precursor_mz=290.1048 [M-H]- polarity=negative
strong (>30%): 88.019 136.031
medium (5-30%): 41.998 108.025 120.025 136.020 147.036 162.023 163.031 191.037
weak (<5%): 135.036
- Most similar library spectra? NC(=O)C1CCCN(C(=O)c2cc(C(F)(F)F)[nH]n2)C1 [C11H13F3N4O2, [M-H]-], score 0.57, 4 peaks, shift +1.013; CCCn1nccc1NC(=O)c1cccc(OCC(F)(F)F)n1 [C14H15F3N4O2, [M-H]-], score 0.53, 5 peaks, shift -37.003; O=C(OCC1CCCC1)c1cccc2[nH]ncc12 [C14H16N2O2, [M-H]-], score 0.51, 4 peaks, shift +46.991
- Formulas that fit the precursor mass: C12H18FNO6 (+0.9 ppm), C6H19F2N7S2 (+3.2 ppm), C13H14FN5O2 (-3.7 ppm), C7H19ClFN5O4 (+3.8 ppm), C15H17NO5 (+4.8 ppm); 15 CHNOPSFCl formulas within 5 ppm
- From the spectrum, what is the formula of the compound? C13H14FN5O2
- What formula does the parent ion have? C13H13FN5O2-
- Fragment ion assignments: 136.031 C6H3FN3-; 41.998 CNO-
- Can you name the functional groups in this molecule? amide; benzene ring; pyrrolidine; aryl fluoride
- Chemical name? 6-fluoro-N-[2-oxo-2-(pyrrolidin-1-yl)ethyl]-1H-1,2,3-benzotriazole-4-carboxamide
- Output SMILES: O=C(NCC(=O)N1CCCC1)c1cc(F)cc2n[nH]nc12
- MS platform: Orbitrap ID-X
- Energy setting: 60% (normalized)
